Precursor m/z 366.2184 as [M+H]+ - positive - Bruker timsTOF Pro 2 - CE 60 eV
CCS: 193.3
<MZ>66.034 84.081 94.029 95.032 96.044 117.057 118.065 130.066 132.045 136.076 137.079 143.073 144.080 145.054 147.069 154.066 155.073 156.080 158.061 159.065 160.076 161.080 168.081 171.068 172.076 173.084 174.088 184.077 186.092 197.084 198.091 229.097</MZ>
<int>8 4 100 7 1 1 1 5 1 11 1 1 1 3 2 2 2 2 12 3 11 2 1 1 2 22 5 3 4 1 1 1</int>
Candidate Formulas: C22H27N3O2 (+2.2 ppm), C18H33ClFNO3 (-6.0 ppm), C19H31N3O2S (-7.0 ppm), C18H23N9 (+9.5 ppm); 34 CHNOPSFCl formulas within 10 ppm
Formula: C22H27N3O2
Precursor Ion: C22H28N3O2+
Fragments: 173.084 C11H11NO+; 160.076 C10H10NO+; 158.061 C10H8NO+; 136.076 C8H10NO+; 130.066 C9H8N+; 94.029 C5H4NO+; 84.081 C5H10N+; 66.034 C4H4N+
Smiles: COc1ccc2[nH]cc(C3CCN(C(=O)c4cccn4C(C)C)CC3)c2c1
Name: 5-methoxy-3-{1-[1-(propan-2-yl)-1H-pyrrole-2-carbonyl]piperidin-4-yl}-1H-indole
